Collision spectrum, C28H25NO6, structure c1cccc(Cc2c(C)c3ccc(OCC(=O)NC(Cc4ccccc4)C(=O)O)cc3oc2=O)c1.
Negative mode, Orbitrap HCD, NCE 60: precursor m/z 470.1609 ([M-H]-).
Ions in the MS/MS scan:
147.0443,"3" [C9H7O2-]; 221.0958,"6" [C16H13O-]; 223.0754,"7" [C15H11O2-]; 237.0909,"7" [C16H13O2-]; 265.0858,"100" [C17H13O3-]
